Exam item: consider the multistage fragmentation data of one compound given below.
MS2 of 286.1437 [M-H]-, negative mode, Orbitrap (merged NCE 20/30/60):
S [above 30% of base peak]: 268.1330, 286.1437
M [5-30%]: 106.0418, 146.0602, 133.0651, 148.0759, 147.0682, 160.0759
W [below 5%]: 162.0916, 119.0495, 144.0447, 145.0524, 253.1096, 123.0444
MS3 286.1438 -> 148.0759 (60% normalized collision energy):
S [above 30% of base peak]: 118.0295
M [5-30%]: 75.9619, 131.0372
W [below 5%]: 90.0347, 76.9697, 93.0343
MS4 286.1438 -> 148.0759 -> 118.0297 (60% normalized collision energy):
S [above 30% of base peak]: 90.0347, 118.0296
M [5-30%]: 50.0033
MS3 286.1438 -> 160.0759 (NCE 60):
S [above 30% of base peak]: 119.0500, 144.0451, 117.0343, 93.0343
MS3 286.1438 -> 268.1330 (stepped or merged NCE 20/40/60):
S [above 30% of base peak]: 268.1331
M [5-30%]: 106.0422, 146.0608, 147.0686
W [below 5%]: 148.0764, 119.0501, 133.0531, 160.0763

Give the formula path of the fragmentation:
C17H20NO3- -(C8H10O2)-> C9H10NO- -(C2H6)-> C7H4NO-
C17H20NO3- -(C7H10O2)-> C10H10NO-
C17H20NO3- -(H2O)-> C17H18NO2-
1. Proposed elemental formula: C17H21NO3
2. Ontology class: Phenethylamines
3. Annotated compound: ritodrine
4. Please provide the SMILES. N(CCc1ccc(O)cc1)C(C)C(O)c1ccc(O)cc1
